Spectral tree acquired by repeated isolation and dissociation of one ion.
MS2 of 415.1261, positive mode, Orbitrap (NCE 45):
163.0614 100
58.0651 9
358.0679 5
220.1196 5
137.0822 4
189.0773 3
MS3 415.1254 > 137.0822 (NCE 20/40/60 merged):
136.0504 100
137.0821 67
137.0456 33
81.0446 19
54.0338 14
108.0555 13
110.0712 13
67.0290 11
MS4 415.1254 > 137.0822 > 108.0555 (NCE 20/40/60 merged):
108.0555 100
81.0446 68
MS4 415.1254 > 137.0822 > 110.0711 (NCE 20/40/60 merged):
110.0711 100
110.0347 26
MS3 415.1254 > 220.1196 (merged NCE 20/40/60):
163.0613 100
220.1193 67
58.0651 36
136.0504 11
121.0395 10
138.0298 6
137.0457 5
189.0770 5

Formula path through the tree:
C17H19ClF3N6O+ -(C11H10ClF3N2O)-> C6H9N4+ -(CH3N)-> C5H6N3+
C17H19ClF3N6O+ -(C11H10ClF3N2O)-> C6H9N4+ -(CHN)-> C5H8N3+
C17H19ClF3N6O+ -(C7H5ClF3N)-> C10H14N5O+
So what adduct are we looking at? [M+H]+
Deduce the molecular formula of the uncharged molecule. C17H18ClF3N6O
Translate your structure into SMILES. CN1CCN(c2ncc(NC(=O)Nc3ccc(Cl)c(C(F)(F)F)c3)cn2)CC1
